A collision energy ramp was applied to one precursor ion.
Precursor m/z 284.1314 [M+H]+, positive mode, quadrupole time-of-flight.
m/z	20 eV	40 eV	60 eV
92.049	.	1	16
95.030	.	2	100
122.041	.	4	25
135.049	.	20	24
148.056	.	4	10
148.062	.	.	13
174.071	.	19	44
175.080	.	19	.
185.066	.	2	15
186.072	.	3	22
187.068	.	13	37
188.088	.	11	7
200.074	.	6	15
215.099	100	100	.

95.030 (C6H4F+) becomes the base peak at high energy, while 215.099 (C13H12FN2+) holds that role at low energy.
fragments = 215.099 C13H12FN2+, 200.074 C12H9FN2+, 187.068 C11H8FN2+, 186.072 C12H9FN+, 148.062 C6H6N5+, 95.030 C6H4F+, 92.049 C6H6N+
formula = C15H14FN5
smiles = Fc1ccc(-n2nc(Cn3ccnn3)c3c2CCC3)cc1
